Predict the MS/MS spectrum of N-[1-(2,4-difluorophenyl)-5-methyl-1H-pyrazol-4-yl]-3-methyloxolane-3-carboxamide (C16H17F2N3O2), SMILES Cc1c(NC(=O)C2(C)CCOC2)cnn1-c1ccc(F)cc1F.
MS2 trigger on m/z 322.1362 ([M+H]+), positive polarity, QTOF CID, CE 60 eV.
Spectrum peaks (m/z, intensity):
85.065:11[C5H9O+] 113.020:16[C6H3F2+] 127.035:10 140.031:11 153.038:11 154.047:100 166.046:19 181.058:10[C9H7F2N2+]
CCS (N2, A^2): 174.8
